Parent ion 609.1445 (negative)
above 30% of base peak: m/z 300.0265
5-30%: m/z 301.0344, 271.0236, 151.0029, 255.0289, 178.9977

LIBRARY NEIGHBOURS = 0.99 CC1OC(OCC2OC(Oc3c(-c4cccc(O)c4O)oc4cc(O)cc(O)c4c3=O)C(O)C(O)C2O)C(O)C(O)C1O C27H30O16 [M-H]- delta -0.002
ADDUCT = [M-H]-
NEUTRAL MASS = 610.1534
FORMULA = C27H30O16
RDBE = 13
CLASS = Flavonoids / Flavonoid glycosides
NP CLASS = Shikimates and Phenylpropanoids / Flavonoids / Flavonols
NAME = RUTIN
SMILES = CC1OC(OCC2OC(Oc3c(-c4ccc(O)c(O)c4)oc4cc(O)cc(O)c4c3=O)C(O)C(O)C2O)C(O)C(O)C1O
REPORTED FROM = Hypericum perforatum, Styphnolobium japonicum and 668 more
INSTRUMENT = Orbitrap ID-X
COLLISION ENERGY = 45% (normalized)
